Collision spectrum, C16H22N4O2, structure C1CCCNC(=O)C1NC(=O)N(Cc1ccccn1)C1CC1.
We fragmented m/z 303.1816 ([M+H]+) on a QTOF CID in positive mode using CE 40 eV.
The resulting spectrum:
strong (>30%): 92.050 149.108 93.058
medium (5-30%): 155.082 132.081 175.087 117.058 111.092 84.082
weak (<5%): 127.087 107.061 80.050 110.061 120.081
